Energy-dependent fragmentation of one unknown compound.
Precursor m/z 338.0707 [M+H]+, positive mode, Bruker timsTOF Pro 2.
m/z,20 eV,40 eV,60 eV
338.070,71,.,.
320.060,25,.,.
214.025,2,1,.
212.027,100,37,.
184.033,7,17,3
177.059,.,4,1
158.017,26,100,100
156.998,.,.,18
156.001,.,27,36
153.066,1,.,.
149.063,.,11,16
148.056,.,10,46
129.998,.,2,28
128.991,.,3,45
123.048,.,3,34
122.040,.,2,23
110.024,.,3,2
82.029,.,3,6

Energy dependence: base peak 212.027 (C10H8ClFNO+) at low CE -> 158.017 (C7H6ClFN+) at high CE.
{"fragments": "320.060 C15H12ClFN3O2+; 212.027 C10H8ClFNO+; 184.033 C9H8ClFN+; 158.017 C7H6ClFN+; 156.001 C7H4ClFN+; 148.056 C9H7FN+; 129.998 C6H4ClF+; 128.991 C6H3ClF+", "formula": "C15H13ClFN3O3", "smiles": "Cc1cc(C(=O)NC2CCN(c3ccc(F)c(Cl)c3)C2=O)on1"}
